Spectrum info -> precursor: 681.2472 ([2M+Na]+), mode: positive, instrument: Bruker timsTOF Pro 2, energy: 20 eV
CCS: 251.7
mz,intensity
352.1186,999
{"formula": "C16H16FN5O2"}
